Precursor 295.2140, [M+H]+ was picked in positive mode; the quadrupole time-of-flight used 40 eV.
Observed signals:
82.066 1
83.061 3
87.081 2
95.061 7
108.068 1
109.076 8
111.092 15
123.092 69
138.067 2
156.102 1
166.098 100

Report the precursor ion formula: C15H27N4O2+. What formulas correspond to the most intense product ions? 166.098 C8H12N3O+; 123.092 C7H11N2+; 111.092 C6H11N2+; 109.076 C6H9N2+; 95.061 C5H7N2+. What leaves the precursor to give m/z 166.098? C7H15NO. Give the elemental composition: C15H26N4O2. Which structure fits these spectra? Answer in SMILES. CCc1nn(C)cc1CNC(=O)N1CCOC(C)(CC)C1.
